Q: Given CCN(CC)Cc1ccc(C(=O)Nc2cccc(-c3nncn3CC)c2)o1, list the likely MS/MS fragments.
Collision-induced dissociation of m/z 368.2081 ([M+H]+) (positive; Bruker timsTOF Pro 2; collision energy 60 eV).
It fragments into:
Intense at m/z 187.062 [C9H7N4O+] / 215.094 [C11H11N4O+] / 223.062 [C12H7N4O+].
Moderate at m/z 224.068 / 225.076 / 81.034 [C5H5O+] / 239.093 [C13H11N4O+] / 109.029 [C6H5O2+] / 188.106 / 195.068 [C11H7N4+] / 145.041 [C8H5N2O+] / 155.062 [C10H7N2+] / 141.047 [C9H5N2+] / 169.064 / 252.097.
Faint at m/z 161.082 [C8H9N4+].
